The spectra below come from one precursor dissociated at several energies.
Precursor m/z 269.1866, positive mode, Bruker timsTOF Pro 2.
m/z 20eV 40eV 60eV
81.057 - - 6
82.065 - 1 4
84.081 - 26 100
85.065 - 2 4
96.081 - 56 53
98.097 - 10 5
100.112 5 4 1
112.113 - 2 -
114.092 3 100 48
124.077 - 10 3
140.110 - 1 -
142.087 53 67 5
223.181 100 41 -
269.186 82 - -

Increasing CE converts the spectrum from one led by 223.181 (C13H23N2O+) to one led by 84.081 (C5H10N+).
adduct: [M+H]+
fragments: 223.181 C13H23N2O+, 142.087 C7H12NO2+, 114.092 C6H12NO+, 98.097 C6H12N+, 96.081 C6H10N+, 84.081 C5H10N+
formula: C14H24N2O3
smiles: CC1(C(=O)O)CCCN1CC(=O)N1CCCCCC1
